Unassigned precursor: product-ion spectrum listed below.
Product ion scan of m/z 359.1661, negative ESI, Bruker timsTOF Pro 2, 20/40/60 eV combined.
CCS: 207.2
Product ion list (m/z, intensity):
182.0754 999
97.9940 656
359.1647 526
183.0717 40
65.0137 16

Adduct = [M-H]-
Neutral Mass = 360.1732
Precursor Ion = C17H23N6OS-
Fragments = 183.0717 C7H11N4S-; 182.0754 C8H12N3S-; 97.9940 C3H2N2S-
Formula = C17H24N6OS
Rdbe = 9
Groups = urea, piperidine, thiazole, pyrimidine
Name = N-(2-tert-butylpyrimidin-5-yl)-4-[(1,3-thiazol-2-yl)amino]piperidine-1-carboxamide
Smiles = CC(C)(C)c1ncc(NC(=O)N2CCC(Nc3nccs3)CC2)cn1
